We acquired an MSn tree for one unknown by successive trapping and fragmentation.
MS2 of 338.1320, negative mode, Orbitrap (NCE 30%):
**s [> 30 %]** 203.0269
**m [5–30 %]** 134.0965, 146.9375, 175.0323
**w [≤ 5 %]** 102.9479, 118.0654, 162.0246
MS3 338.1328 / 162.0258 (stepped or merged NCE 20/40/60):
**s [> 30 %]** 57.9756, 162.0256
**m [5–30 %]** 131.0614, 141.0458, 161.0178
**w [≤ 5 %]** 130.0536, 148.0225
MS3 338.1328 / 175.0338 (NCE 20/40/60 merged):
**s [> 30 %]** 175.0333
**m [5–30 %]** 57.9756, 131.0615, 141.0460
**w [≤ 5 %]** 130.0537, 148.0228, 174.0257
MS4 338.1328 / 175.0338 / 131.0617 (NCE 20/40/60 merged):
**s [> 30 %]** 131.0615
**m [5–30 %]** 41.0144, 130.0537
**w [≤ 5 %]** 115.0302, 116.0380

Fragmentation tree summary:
C19H20N3OS-, minus C11H14NO gives C8H6N2S-
C19H20N3OS-, minus C10H13NO gives C9H7N2S-, minus CS gives C8H7N2-
1. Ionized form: [M-H]-
2. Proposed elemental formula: C19H21N3OS
3. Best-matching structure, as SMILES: Cc1cccc2[nH]c(SCC(=O)N(c3ccccc3)C(C)C)nc12
